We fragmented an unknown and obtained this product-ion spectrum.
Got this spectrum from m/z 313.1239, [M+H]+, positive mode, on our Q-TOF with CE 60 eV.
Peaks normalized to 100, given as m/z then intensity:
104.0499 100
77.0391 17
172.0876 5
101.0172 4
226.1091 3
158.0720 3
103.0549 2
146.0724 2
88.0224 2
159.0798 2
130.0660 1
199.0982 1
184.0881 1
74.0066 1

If [M+H]+ is correct, the neutral compound is 313.1239 - 1.0073 = 312.1166 Da.
Taking C15H16N6S from the 48 candidates at 10 ppm (+2.9 ppm error, RDBE 11).
The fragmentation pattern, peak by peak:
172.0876 C10H10N3+, loss of C5H7N3S
158.0720 C9H8N3+, loss of C6H9N3S
101.0172 C3H5N2S+, loss of C12H12N4
77.0391 C6H5+, loss of C9H12N6S; phenyl
Substructures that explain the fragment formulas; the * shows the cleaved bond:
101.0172 *Cc1nsc(*)n1
77.0391 *c1ccccc1
This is 3-ethyl-5-{3-phenyl-5H,6H,7H,8H-[1,2,4]triazolo[4,3-a]pyrazin-7-yl}-1,2,4-thiadiazole (C15H16N6S): CCc1nsc(N2CCn3c(nnc3-c3ccccc3)C2)n1
